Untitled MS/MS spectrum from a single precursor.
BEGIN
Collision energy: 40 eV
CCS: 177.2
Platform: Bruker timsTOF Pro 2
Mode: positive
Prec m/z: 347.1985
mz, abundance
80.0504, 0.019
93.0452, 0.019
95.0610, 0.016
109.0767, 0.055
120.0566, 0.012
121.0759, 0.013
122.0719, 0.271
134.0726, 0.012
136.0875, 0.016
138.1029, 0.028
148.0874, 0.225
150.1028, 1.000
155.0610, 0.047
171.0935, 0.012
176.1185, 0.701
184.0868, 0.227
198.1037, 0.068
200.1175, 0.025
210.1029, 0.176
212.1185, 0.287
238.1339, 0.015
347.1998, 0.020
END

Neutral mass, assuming [M+H]+: 347.1985 - 1.0073 = 346.1912 Da.
Candidates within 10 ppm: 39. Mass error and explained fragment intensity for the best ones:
C17H23FN6O -1.5 ppm, 100%
C20H22N6 +1.8 ppm, 99%
C19H27ClN4 -3.5 ppm, 94%
C12H26N8O2S +3.7 ppm, 96%
C17H26N6S -7.9 ppm, 99%
Candidate C20H22N6 preferred (+1.8 ppm, RDBE 13); candidates such as C17H23FN6O achieve the same coverage only with more heteroatom kinds.
Top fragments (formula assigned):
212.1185 C13H14N3+, loss of C7H9N3
210.1029 C13H12N3+, loss of C7H11N3
198.1037 C12H12N3+, loss of C8H11N3
184.0868 C11H10N3+, loss of C9H13N3
176.1185 C10H14N3+, loss of C10H9N3
155.0610 C10H7N2+, loss of C10H16N4
150.1028 C8H12N3+, loss of C12H11N3
148.0874 C8H10N3+, loss of C12H13N3
122.0719 C6H8N3+, loss of C14H15N3
The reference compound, Cc1ccc(N2CCCN(c3ccnc(-c4ccccc4)n3)CC2)nn1, has the formula C20H22N6.
